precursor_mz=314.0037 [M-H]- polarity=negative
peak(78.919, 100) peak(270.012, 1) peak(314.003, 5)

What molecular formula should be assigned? C12H14BrNO4. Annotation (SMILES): COCCC(=O)Nc1cc(Br)cc(C(=O)O)c1C. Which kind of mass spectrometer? Bruker timsTOF Pro 2. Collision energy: 20/40/60 eV combined. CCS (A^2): 166.2.
